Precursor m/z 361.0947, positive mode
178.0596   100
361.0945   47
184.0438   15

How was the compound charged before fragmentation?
[M+H]+
Which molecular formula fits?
C14H15F3N4O2S
Which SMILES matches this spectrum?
CC(c1ccc(S(N)(=O)=O)cc1)N(C)c1nccc(C(F)(F)F)n1
Which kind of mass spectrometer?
Bruker timsTOF Pro 2
Collision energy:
20 eV
CCS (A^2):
181.0
